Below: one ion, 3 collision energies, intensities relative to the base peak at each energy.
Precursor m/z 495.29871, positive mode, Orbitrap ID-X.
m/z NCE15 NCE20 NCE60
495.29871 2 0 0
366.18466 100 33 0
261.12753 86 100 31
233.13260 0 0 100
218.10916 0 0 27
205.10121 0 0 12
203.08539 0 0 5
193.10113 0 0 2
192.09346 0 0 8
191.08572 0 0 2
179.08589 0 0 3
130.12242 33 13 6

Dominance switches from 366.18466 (C26H24NO+) to 233.13260 (C18H17+) across the collision energy range.
{"adduct": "[M]+", "fragments": "366.18466 C26H24NO+; 261.12753 C19H17O+; 233.13260 C18H17+; 218.10916 C17H14+; 205.10121 C16H13+; 130.12242 C7H16NO+", "formula": "C33H39N2O2+", "smiles": "c1cc(NC(=O)C2=Cc3cc(-c4ccc(C)cc4)ccc3CCC2)ccc1C[N+](C)(C)C1CCOCC1"}
